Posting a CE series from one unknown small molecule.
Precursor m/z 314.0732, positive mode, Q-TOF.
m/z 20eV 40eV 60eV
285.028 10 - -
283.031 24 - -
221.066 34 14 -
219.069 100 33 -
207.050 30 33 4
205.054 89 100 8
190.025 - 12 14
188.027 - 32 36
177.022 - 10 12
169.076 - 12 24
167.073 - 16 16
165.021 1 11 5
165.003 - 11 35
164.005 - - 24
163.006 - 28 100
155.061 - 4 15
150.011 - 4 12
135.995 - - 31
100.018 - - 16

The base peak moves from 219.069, C12H12ClN2+, at the lowest energy to 163.006, C8H4ClN2+, at the highest.
Precursor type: [M+H]+. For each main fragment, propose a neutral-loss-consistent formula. 283.031 C12H12ClN2O2S+; 219.069 C12H12ClN2+; 205.054 C11H10ClN2+; 188.027 C11H7ClN+; 177.022 C9H6ClN2+; 169.076 C11H9N2+; 167.073 C12H9N+; 165.021 C8H6ClN2+. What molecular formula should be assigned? C13H16ClN3O2S. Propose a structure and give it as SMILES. CNS(=O)(=O)CC1CCCN1c1ccc(Cl)cc1C#N.
